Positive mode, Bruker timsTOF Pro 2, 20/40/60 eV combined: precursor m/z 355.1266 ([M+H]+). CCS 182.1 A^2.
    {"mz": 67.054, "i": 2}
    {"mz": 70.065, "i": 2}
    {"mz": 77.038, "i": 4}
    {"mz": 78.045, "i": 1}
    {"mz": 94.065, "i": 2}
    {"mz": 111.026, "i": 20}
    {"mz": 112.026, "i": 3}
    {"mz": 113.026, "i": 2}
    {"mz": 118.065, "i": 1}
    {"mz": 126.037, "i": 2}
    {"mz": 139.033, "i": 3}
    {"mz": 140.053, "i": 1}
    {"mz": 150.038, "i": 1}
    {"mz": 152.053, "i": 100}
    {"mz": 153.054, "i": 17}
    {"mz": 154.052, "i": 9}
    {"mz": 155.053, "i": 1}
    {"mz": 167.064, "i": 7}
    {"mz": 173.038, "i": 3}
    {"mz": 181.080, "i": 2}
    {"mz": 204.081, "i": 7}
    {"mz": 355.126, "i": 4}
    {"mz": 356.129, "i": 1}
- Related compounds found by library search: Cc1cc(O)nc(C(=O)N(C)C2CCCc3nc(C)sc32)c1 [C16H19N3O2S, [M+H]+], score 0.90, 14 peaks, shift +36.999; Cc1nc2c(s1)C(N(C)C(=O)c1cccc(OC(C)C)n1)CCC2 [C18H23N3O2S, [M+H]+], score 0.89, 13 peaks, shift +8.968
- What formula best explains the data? C15H22N4O2S2
- Main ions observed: 167.064 C8H11N2S+, 152.053 C8H10NS+, 111.026 C6H7S+
- Can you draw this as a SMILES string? Cc1nc2c(s1)C(N(C)S(=O)(=O)c1c[nH]c(C(C)C)n1)CCC2
